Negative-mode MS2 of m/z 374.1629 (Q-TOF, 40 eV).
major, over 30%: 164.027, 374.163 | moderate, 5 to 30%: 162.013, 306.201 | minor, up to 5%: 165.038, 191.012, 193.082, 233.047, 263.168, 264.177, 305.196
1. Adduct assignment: [M-H]-
2. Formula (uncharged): C20H26ClN3O2
3. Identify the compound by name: 2-(6-chloro-1H-indol-3-yl)-N-{1-[(oxolan-3-yl)methyl]piperidin-4-yl}acetamide
4. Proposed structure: O1CCC(CN2CCC(NC(=O)Cc3c[nH]c4cc(Cl)ccc34)CC2)C1
